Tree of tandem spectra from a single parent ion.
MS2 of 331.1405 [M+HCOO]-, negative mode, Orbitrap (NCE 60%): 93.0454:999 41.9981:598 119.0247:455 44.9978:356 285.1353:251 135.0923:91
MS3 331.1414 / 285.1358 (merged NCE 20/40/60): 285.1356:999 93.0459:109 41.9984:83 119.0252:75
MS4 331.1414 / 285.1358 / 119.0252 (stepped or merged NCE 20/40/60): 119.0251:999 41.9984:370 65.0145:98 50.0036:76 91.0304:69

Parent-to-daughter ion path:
C16H19N4O4-, minus CH2O2 gives C15H17N4O2-, minus C9H14N2O gives C6H3N2O-
1. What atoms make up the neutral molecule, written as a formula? C15H18N4O2
2. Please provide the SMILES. c1cc(NC(=O)c2cn(C)nc2C2CCOCC2)ccn1
